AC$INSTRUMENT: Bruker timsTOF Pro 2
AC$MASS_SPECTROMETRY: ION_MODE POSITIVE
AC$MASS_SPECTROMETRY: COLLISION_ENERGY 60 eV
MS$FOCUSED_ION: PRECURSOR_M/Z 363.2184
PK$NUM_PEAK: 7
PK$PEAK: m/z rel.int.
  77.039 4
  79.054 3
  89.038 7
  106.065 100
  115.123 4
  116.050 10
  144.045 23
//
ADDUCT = [M+H]+
FORMULA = C22H26N4O
NAME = N-{4-[(4-ethylpiperazin-1-yl)methyl]phenyl}-1H-indole-2-carboxamide
SMILES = CCN1CCN(Cc2ccc(NC(=O)c3cc4ccccc4[nH]3)cc2)CC1
